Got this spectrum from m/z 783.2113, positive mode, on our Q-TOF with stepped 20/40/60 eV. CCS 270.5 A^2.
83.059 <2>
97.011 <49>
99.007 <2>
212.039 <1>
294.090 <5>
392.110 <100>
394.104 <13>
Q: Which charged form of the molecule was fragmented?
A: [2M+H]+
Q: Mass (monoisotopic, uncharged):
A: 391.1024
Q: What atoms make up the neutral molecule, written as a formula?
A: C18H21N3O3S2
Q: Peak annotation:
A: 97.011 C5H5S+
Q: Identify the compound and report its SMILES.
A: O=C1NCCc2ccc(S(=O)(=O)N3CCN(Cc4cccs4)CC3)cc21
